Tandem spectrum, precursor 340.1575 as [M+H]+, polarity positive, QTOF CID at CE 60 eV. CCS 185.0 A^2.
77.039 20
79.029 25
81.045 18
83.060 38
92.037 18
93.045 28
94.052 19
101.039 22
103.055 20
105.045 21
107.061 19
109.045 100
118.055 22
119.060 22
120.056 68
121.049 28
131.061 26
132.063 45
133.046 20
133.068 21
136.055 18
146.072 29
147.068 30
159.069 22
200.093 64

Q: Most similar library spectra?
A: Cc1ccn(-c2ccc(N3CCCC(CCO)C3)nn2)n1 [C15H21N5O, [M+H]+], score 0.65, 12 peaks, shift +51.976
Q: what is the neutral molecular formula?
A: C18H18FN5O
Q: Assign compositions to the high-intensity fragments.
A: 200.093 C10H10N5+; 146.072 C8H8N3+; 120.056 C6H6N3+; 119.060 C7H7N2+; 109.045 C7H6F+; 101.039 C8H5+; 83.060 C4H7N2+; 79.029 C4H3N2+
Q: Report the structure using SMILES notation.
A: Cc1ccn(-c2ccc(N3CCOC(c4cccc(F)c4)C3)nn2)n1
